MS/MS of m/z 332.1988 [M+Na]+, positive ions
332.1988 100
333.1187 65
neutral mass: 309.2093
candidate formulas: C21H27NO (+1.0 ppm), C11H25F2N7O (+2.3 ppm), C18H28FNO2 (-2.7 ppm); 6 CHNOPSFCl formulas within 5 ppm
formula: C21H27NO
instrument: Orbitrap ID-X
collision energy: NCE 20
